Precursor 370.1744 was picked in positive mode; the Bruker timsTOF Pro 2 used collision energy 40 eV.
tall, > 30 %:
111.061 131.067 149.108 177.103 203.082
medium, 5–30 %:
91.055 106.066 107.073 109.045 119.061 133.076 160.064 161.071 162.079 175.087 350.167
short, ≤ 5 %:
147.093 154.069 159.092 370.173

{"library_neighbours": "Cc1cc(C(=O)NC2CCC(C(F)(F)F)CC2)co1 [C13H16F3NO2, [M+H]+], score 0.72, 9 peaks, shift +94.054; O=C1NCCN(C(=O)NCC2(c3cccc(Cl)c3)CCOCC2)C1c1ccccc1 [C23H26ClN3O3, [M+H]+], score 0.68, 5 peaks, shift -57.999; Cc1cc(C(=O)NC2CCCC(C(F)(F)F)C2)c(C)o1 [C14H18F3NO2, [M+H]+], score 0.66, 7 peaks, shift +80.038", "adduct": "[M+H]+", "neutral_mass": "369.1664", "formula": "C18H22F3N3O2", "smiles": "CC1C(=O)Nc2cc(C(=O)NC(C3CCCC3)C(F)(F)F)ccc2N1C"}
